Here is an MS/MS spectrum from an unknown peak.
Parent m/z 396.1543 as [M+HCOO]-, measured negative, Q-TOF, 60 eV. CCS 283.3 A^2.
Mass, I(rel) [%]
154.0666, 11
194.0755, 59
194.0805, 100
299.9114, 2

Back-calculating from [M+HCOO]-, 396.1543 - 44.9982 yields a neutral mass of 351.1561 Da.
Mass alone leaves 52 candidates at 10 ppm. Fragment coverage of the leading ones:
C18H20F3N3O +0.7 ppm, 99%
C16H17N9O +1.4 ppm, 99%
C16H25N5S2 +2.7 ppm, 99%
C21H19F2N3 +4.0 ppm, 99%
The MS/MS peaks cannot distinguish C18H20F3N3O from C16H17N9O. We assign C18H20F3N3O (+0.7 ppm error, RDBE 9).
Interpreting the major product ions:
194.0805 C8H11F3NO-, loss of C11H10N2O2
154.0666 C11H8N-, loss of C8H13F3N2O3
Pieces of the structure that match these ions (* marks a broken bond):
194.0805 *NC(=O)C1CCC(C(F)(F)F)CC1
Solution: N-{[4-(1H-imidazol-4-yl)phenyl]methyl}-4-(trifluoromethyl)cyclohexane-1-carboxamide (C18H20F3N3O), SMILES O=C(NCc1ccc(-c2c[nH]cn2)cc1)C1CCC(C(F)(F)F)CC1.
